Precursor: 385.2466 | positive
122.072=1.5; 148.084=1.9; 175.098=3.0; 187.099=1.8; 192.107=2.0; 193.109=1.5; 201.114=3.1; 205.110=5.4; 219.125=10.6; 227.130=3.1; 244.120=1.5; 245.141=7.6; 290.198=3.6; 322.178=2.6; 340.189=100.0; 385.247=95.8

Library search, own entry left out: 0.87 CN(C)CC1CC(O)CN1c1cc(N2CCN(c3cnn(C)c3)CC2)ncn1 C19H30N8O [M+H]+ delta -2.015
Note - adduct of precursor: [M+H]+
Formulas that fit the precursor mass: C17H37ClN2O5 (+0.6 ppm), C19H28N8O (+1.9 ppm), C21H34F2N2S (-4.6 ppm), C15H34ClFN6O2 (-5.9 ppm), C11H29FN10O4 (+9.4 ppm); 45 CHNOPSFCl formulas within 10 ppm
Formula: C19H28N8O
Which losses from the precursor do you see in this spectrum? C2H7N (dimethylamine or ethylamine) to 340.189
Substructures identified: alcohol; tertiary amine; piperazine; pyrrolidine; pyrimidine
Annotation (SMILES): CN(C)CC1CC(O)CN1c1cc(N2CCN(c3ccnnc3)CC2)ncn1
What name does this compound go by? (3R,5R)-5-[(dimethylamino)methyl]-1-{6-[4-(pyridazin-4-yl)piperazin-1-yl]pyrimidin-4-yl}pyrrolidin-3-ol
Instrument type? Bruker timsTOF Pro 2
Energy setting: stepped 20/40/60 eV
Collision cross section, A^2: 180.4
